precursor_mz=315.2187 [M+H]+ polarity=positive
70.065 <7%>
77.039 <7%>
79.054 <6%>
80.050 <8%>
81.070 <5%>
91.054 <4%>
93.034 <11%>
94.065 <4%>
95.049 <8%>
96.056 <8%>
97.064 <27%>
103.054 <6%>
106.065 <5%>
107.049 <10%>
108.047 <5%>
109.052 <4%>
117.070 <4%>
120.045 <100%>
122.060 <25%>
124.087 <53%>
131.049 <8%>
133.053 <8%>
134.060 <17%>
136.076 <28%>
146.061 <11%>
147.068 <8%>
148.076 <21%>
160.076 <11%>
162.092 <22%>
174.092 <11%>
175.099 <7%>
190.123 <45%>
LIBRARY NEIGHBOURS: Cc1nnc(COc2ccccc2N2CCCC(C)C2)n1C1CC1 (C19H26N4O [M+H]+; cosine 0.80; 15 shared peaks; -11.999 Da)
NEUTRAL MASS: 314.2107
FORMULA: C18H26N4O
FRAGMENTS: 190.123 C12H16NO+, 124.087 C6H10N3+, 120.045 C7H6NO+
GROUPS: aniline nitrogen, benzene ring, piperidine
SMILES: CCn1c(C)nnc1COc1ccccc1N1CCCC(C)C1
INSTRUMENT: Bruker timsTOF Pro 2
COLLISION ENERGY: 60 eV
CCS: 174.4
